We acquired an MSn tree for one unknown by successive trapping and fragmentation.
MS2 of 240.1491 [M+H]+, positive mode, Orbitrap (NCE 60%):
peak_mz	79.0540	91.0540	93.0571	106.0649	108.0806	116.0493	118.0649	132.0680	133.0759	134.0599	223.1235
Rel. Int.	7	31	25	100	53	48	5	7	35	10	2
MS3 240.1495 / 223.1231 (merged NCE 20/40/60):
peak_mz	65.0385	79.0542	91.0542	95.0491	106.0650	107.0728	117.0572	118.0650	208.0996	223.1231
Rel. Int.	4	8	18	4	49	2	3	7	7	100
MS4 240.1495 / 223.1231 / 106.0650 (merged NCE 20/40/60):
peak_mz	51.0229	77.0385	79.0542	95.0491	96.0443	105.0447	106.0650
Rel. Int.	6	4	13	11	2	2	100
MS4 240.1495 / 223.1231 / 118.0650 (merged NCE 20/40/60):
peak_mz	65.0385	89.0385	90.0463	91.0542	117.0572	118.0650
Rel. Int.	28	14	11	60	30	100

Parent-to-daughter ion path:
C15H18N3+, minus H3N gives C15H15N2+, minus C8H7N gives C7H8N+
C15H18N3+, minus H3N gives C15H15N2+, minus C7H7N gives C8H8N+
{"formula": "C15H17N3", "class": "Benzene and substituted derivatives / Toluenes", "smiles": "Cc1ccccc1N=C(N)Nc1ccccc1C", "name": "1,3-Di-o-tolylguanidine"}
